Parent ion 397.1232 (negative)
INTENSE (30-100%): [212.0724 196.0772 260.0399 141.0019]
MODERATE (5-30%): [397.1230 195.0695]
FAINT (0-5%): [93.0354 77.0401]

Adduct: [M-H]-
Formula: C21H22N2O4S
Fragments: 260.0399 C13H10NO3S-, 196.0772 C13H10NO-, 141.0019 C6H5O2S-
Smiles: O=C(Nc1ccccc1)c1ccc(S(=O)(=O)N2CC3CC4CC3C2C4O)cc1
Instrument: Bruker timsTOF Pro 2
Collision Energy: 40 eV
Ccs: 200.2
